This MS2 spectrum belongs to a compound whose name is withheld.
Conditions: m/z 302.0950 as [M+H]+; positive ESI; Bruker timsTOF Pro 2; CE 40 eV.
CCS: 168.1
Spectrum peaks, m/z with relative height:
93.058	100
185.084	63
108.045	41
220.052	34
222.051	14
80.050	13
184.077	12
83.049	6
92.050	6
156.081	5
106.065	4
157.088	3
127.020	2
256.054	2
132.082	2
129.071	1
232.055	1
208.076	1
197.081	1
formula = C17H16ClNO2
smiles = O=C(Nc1ccccc1Oc1ccccc1Cl)C1CCC1
